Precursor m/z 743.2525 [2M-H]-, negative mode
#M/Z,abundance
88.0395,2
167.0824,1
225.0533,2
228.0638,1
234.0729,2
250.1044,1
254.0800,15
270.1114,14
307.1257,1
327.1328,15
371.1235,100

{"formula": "C17H19F3N2O4", "smiles": "c1cc(C2C(C(=O)N(C)CC(=O)O)CCC(=O)N2C)ccc1C(F)(F)F", "instrument": "Bruker timsTOF Pro 2", "collision_energy": "stepped 20/40/60 eV", "ccs": "254.1"}
